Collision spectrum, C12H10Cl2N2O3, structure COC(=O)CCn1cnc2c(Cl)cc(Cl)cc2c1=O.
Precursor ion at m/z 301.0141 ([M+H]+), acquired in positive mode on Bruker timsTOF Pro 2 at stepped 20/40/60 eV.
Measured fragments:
peak_list <- data.frame(mz = c(87.0446, 123.9960, 159.9724, 171.9721, 187.9668, 214.9777, 301.0143),
  intensity = c(18, 13, 9, 7, 7, 53, 100),
  annotation = c("C4H7O2+", NA, NA, NA, NA, "C8H5Cl2N2O+", "C12H11Cl2N2O3+"))
Ion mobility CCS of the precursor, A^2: 160.7
